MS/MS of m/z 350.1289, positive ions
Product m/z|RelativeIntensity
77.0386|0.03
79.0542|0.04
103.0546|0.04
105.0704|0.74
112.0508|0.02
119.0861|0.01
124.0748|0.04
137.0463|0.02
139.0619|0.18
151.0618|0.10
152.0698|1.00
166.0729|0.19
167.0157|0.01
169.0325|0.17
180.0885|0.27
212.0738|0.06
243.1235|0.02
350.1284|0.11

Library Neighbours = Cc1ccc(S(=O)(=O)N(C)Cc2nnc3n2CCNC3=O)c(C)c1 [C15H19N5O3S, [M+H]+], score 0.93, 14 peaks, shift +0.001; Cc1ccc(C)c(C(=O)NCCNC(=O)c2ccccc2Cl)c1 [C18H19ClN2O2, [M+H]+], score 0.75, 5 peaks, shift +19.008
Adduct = [M+H]+
Neutral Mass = 349.1209
Candidate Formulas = C17H20ClF4N (-1.2 ppm), C15H19N5O3S (+2.2 ppm), C10H19F4N5O2S (+5.9 ppm); 79 CHNOPSFCl formulas within 10 ppm
Formula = C15H19N5O3S
Precursor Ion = C15H20N5O3S+
Smiles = CCc1ccccc1S(=O)(=O)N(C)Cc1nnc2n1CCNC2=O
Instrument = Bruker timsTOF Pro 2
Collision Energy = 40 eV
Ccs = 178.3
